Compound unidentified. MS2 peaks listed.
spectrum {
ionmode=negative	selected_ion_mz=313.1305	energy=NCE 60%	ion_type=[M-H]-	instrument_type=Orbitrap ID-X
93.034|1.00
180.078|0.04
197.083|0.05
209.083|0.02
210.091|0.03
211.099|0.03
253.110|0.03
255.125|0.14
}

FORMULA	C16H18N4O3
SMILES	O=C(COc1ccccc1)Nc1cnc(N2CCOCC2)nc1
NAME	N-[2-(MORPHOLIN-4-YL)PYRIMIDIN-5-YL]-2-PHENOXYACETAMIDE
